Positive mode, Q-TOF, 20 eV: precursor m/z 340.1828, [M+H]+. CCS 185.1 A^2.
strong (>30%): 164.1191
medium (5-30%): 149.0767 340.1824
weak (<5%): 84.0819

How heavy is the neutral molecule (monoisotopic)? 339.1747
Chemical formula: C20H22FN3O
Which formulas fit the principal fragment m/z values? 149.0767 C10H10F+
Structure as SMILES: O=C(C1CC(c2ccc(F)cc2)C1)N1CCCCC1c1ncccn1
